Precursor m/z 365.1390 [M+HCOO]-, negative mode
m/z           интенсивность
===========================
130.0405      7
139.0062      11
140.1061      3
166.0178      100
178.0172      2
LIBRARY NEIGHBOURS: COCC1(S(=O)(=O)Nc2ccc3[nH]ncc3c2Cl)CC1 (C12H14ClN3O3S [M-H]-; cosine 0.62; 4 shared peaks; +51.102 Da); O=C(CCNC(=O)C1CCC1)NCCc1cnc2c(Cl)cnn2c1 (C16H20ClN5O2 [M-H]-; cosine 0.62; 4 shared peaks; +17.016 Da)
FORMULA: C16H21ClN4O
SMILES: CC(C)(C(=O)NCCc1cnc2c(Cl)cnn2c1)C1CCC1
INSTRUMENT: Bruker timsTOF Pro 2
COLLISION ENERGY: 40 eV
CCS: 186.7
